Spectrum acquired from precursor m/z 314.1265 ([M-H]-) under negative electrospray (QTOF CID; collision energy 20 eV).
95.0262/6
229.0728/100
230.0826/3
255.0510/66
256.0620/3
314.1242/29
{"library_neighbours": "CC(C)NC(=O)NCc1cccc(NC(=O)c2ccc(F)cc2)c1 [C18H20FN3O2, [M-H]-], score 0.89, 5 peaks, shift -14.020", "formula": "C15H17N5O3", "fragments": "255.0510 C12H7N4O3-, 229.0728 C11H9N4O2-, 95.0262 C4H3N2O-", "smiles": "CC(C)NC(=O)Nc1cccc(NC(=O)c2ccc(=O)[nH]n2)c1", "name": "6-oxo-N-(3-{[(propan-2-yl)carbamoyl]amino}phenyl)-1,6-dihydropyridazine-3-carboxamide"}
